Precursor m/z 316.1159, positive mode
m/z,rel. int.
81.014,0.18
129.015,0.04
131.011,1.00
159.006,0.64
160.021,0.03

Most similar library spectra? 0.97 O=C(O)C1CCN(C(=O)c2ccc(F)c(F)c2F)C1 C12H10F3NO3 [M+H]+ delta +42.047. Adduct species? [M+H]+. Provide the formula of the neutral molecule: C15H16F3NO3. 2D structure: O=C(O)CC1CCCN(C(=O)c2cc(F)c(F)c(F)c2)CC1. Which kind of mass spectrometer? Bruker timsTOF Pro 2. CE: 60 eV. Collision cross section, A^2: 166.0.
